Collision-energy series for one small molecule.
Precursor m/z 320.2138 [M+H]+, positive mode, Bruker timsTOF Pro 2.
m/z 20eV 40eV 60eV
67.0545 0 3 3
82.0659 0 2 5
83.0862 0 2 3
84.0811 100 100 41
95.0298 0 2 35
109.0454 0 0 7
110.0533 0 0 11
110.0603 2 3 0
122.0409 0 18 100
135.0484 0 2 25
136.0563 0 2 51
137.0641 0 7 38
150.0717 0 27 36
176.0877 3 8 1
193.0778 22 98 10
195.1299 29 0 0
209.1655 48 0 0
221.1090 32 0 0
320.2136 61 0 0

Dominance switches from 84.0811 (C5H10N+) to 122.0409 (C7H5FN+) across the collision energy range.
Formula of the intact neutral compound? C18H26FN3O
Inferred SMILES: C1CN(C(=O)NCC2CCCC2)CCC1Nc1ccc(F)cc1
Which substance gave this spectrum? N-(cyclopentylmethyl)-4-[(4-fluorophenyl)amino]piperidine-1-carboxamide
